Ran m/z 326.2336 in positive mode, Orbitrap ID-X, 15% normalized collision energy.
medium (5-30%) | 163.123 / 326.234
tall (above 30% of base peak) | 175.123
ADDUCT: [M+H]+
NEUTRAL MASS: 325.2266
FORMULA: C19H27N5
FRAGMENTS: 175.123 C11H15N2+, 163.123 C10H15N2+
SMILES: Cc1ccc(CNc2nccc(C(C)(C)C)n2)c(N2CCCC2)n1
